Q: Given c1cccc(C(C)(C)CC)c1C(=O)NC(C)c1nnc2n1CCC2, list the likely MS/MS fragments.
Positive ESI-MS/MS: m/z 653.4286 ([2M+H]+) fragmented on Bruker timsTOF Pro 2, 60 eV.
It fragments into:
175.113 100 C12H15O+
327.219 72 C19H27N4O+
157.102 60 C12H13+
142.079 6 C11H10+
136.088 5 C7H10N3+
110.072 4 C5H8N3+
129.073 3 C10H9+
131.086 2 C10H11+
CCS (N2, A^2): 251.5
